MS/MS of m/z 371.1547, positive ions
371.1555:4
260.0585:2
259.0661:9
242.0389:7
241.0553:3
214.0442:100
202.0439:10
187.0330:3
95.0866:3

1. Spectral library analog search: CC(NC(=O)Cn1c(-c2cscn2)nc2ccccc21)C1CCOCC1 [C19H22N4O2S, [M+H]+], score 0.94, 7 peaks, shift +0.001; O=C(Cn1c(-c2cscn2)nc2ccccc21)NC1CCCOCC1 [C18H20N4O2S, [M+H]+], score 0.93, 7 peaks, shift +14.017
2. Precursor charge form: [M+H]+
3. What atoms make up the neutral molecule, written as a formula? C19H22N4O2S
4. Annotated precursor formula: C19H23N4O2S+
5. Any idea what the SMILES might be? O=C(Cn1c(-c2cscn2)nc2ccccc21)NC1CCCCC1CO
6. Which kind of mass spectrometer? Bruker timsTOF Pro 2
7. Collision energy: 40 eV
8. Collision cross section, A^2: 187.9
